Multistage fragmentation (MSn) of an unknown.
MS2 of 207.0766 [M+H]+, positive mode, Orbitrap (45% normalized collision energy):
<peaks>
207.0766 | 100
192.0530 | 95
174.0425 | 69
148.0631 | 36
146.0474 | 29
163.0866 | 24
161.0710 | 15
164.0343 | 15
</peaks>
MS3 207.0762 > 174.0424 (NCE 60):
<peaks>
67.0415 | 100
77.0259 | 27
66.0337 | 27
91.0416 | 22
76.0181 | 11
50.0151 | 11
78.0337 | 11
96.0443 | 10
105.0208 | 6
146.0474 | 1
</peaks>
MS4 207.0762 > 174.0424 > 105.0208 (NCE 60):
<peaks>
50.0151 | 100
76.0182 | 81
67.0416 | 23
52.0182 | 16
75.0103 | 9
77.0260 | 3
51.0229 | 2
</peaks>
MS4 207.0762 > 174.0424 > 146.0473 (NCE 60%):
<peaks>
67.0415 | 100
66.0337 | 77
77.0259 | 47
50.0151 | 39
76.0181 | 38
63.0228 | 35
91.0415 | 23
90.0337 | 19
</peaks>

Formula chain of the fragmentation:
C10H11N2O3+ -(CH5O)-> C9H6N2O2+ -(CO)-> C8H6N2O+
{"formula": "C10H10N2O3", "smiles": "CN(C)c1nc2cccc(C(=O)O)c2o1"}
